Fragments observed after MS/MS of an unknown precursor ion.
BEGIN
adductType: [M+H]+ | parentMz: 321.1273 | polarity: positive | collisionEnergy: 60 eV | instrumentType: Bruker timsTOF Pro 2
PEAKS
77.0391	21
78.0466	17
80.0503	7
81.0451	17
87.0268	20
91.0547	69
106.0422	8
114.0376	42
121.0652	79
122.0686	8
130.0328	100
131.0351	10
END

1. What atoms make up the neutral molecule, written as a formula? C16H20N2O3S
2. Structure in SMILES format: COc1cccc(CNC(=O)CCn2c(C)c(C)sc2=O)c1
